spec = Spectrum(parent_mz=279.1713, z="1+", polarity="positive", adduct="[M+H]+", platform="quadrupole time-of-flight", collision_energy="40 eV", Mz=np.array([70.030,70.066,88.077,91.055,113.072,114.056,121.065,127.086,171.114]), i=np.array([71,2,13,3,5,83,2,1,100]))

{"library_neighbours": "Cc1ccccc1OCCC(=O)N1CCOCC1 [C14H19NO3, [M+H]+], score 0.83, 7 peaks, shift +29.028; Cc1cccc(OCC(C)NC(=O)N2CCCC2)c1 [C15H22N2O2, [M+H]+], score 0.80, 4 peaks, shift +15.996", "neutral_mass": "278.1630", "candidate_formulas": "C15H22N2O3 (+3.5 ppm), C10H23ClN6O (+6.6 ppm), C12H26N2O3S (-8.6 ppm), C8H19FN8O2 (+9.1 ppm); 14 CHNOPSFCl formulas within 10 ppm", "formula": "C15H22N2O3", "smiles": "Cc1cccc(OCC(C)NC(=O)N2CCOCC2)c1"}
